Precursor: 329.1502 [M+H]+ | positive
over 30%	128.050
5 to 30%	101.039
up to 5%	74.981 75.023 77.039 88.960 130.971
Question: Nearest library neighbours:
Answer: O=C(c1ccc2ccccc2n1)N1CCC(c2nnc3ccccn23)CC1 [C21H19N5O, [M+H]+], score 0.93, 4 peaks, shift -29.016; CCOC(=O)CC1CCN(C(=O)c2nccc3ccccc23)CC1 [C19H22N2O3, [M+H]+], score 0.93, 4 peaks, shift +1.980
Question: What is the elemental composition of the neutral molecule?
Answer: C18H20N2O4
Question: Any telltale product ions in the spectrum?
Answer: 77.039 = phenyl
Question: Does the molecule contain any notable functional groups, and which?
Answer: carboxylic acid; amide; benzene ring; pyridine
Question: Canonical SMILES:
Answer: O=C(O)CCN(CC1CCCO1)C(=O)c1nccc2ccccc12
Question: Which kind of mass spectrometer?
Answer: Bruker timsTOF Pro 2
Question: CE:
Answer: 60 eV
Question: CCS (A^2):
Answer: 173.1
